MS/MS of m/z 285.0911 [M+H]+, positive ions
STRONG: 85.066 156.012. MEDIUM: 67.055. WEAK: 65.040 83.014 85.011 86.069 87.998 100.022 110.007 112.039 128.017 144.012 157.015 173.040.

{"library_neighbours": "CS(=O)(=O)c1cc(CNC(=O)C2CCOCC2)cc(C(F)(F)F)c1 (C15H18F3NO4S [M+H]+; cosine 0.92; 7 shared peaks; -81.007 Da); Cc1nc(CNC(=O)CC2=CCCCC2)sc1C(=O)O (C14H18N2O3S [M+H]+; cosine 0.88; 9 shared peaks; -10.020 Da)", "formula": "C12H16N2O4S", "smiles": "Cc1nc(CNC(=O)C2CCCCO2)sc1C(=O)O", "instrument": "Bruker timsTOF Pro 2", "collision_energy": "40 eV", "ccs": "166.2"}
